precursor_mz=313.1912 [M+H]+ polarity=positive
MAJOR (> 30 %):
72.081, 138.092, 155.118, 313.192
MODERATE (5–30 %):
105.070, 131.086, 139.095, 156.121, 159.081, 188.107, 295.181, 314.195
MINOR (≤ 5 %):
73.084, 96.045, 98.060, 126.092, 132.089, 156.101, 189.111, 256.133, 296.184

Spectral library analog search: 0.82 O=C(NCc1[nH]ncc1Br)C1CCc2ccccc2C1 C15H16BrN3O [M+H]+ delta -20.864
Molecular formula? C19H24N2O2
Compound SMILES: Cc1ccc(C=CCC(=O)NCC2CC(=O)N(C3CC3)C2)cc1
Record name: N-[(1-cyclopropyl-5-oxopyrrolidin-3-yl)methyl]-4-(4-methylphenyl)but-3-enamide
MS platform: Bruker timsTOF Pro 2
Collision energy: 20 eV
Collision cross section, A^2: 175.7
